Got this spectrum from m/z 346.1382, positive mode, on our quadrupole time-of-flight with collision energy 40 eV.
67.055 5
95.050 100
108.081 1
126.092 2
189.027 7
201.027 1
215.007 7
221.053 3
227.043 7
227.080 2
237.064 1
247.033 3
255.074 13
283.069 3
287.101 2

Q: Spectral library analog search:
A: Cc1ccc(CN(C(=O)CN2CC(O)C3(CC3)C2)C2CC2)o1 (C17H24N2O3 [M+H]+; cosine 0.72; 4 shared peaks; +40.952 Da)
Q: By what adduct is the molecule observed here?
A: [M+H]+
Q: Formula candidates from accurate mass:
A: C11H28N3O3PS2 (-0.1 ppm), C10H24FN5O3S2 (+1.3 ppm), C15H18F3N3O3 (+2.6 ppm), C19H21FNO2P (+4.4 ppm), C23H20ClN (+7.2 ppm); 67 CHNOPSFCl formulas within 10 ppm
Q: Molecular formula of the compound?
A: C15H18F3N3O3
Q: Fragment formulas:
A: 255.074 C12H10F3N2O+, 189.027 C7H4F3N2O+, 95.050 C6H7O+
Q: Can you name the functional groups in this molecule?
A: ester, amide, methoxy, pyridine, trifluoromethyl
Q: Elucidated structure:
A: CNC(=O)C1CCCC1Nc1nc(C(F)(F)F)ccc1C(=O)OC
